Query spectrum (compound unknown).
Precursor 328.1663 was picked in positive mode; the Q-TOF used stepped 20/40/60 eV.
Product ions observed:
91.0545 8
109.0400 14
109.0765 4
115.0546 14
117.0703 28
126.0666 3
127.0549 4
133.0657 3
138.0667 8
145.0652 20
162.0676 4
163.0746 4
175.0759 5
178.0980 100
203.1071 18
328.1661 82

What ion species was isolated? [M+H]+
What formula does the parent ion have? C18H22N3O3+
From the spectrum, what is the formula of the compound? C18H21N3O3
DBE: 10
Predicted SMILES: c12cc(C3CCCN3c3nccc(OC)n3)ccc1OCCCO2
